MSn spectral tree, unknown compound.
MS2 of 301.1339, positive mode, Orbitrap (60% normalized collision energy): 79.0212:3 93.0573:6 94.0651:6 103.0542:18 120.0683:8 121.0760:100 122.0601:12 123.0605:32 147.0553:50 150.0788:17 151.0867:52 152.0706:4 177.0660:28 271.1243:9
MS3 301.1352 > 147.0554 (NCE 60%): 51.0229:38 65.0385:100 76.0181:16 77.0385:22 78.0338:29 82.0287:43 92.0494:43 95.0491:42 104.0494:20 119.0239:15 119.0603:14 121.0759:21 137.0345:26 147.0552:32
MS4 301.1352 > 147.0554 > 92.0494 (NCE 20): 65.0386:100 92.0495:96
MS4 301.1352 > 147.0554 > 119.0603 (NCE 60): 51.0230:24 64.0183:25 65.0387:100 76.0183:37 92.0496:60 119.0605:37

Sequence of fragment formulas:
C17H18FN2O2+ -(C9H11FO)-> C8H7N2O+ -(C2HNO)-> C6H6N+
C17H18FN2O2+ -(C9H11FO)-> C8H7N2O+ -(CO)-> C7H7N2+
Question: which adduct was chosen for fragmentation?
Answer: [M+H]+
Question: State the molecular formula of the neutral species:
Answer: C17H17FN2O2
Question: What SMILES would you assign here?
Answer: CC(C(=O)Nc1cnc2c(c1)COCC2)c1cccc(F)c1
